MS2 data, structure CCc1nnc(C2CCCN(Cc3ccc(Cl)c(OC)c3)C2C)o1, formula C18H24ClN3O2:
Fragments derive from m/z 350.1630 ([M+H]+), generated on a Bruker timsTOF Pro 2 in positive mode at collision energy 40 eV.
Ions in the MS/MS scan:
# Tall
155.027
# Medium
125.016 153.103
# Short
91.055 105.034
